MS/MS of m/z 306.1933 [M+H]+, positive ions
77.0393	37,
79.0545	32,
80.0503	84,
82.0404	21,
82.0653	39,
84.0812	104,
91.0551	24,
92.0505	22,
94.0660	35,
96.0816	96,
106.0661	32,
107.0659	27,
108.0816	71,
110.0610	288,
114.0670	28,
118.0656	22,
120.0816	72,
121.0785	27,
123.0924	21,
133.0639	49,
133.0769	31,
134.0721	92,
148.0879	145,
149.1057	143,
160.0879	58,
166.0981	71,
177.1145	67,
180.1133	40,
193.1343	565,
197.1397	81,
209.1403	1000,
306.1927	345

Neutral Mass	305.1852
Formula	C15H23N5O2
Fragments	209.1403 C10H17N4O+, 193.1343 C11H17N2O+, 110.0610 C6H8NO+
Groups	methoxy; tertiary amine; piperidine
Smiles	COCc1n[nH]c(C2CCCCN2Cc2nc(C)c(C)o2)n1
Name	1-[(4,5-dimethyl-1,3-oxazol-2-yl)methyl]-2-[3-(methoxymethyl)-1H-1,2,4-triazol-5-yl]piperidine
Instrument	Bruker timsTOF Pro 2
Collision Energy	stepped 20/40/60 eV
Ccs	175.0
